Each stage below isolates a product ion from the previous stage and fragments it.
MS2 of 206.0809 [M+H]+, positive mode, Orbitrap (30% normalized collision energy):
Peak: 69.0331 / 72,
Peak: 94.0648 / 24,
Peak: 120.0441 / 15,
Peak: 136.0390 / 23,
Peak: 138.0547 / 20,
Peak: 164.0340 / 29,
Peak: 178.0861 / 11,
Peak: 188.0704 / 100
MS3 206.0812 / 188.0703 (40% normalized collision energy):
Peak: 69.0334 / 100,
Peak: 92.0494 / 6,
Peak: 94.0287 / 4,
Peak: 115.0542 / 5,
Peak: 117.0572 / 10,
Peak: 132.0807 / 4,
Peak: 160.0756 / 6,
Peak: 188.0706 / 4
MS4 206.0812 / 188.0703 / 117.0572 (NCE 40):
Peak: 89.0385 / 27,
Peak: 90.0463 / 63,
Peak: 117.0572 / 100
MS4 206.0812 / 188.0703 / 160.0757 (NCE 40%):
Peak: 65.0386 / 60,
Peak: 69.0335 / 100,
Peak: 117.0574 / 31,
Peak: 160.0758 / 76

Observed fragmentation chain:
C11H12NO3+, minus H2O gives C11H10NO2+, minus C3H3O2 gives C8H7N+
C11H12NO3+, minus H2O gives C11H10NO2+, minus CO gives C10H10NO+
1. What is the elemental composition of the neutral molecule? C11H11NO3
2. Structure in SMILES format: O=C(O)c1cccc(NC(=O)C2CC2)c1
